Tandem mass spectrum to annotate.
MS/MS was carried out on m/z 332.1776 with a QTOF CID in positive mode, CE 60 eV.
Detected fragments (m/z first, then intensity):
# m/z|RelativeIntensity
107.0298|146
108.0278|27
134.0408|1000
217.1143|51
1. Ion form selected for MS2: [M+H]+
2. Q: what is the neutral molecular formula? C18H22FN3O2
3. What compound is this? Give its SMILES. N#Cc1ccc(CN2CCCCC2C(=O)N2CCOCC2)cc1F
